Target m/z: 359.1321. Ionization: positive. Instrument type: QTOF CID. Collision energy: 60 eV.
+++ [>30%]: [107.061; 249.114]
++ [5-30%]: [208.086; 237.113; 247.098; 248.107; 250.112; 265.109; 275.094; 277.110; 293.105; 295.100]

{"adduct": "[M+H]+", "formula": "C18H16F2N4O2", "groups": "methoxy; benzene ring; pyrazole; pyrimidine", "smiles": "COc1cc(C=Cc2nccc(-c3cnn(C)c3)n2)ccc1OC(F)F", "name": "2-{2-[4-(difluoromethoxy)-3-methoxyphenyl]ethenyl}-4-(1-methyl-1H-pyrazol-4-yl)pyrimidine"}
